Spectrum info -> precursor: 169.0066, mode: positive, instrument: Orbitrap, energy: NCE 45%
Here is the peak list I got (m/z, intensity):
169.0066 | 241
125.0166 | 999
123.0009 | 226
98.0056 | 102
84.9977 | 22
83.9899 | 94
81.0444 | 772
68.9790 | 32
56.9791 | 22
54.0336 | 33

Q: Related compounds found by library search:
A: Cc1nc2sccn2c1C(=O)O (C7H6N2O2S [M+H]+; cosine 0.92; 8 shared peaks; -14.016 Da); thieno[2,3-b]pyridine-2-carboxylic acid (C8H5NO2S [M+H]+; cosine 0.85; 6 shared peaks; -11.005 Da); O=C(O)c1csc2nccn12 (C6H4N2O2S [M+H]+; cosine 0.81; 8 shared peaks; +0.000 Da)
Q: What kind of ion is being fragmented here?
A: [M+H]+
Q: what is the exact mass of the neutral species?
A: 167.9993
Q: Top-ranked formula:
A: C6H4N2O2S
Q: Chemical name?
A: IMIDAZO[2,1-B]THIAZOLE-2-CARBOXYLIC ACID
Q: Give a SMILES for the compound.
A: O=C(O)c1cn2ccnc2s1
